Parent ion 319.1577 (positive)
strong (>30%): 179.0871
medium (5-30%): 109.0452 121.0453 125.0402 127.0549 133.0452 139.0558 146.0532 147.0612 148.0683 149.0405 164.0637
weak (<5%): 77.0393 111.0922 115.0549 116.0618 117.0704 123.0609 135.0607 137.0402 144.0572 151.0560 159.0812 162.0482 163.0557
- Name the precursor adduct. [M+H]+
- Which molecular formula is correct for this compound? C16H19FN4O2
- Structure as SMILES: CCn1cc(C(=O)NC2CC(c3ccc(OC)c(F)c3)C2)nn1
- Instrument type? Bruker timsTOF Pro 2
- Collision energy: 20/40/60 eV combined
- Collision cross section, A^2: 184.0
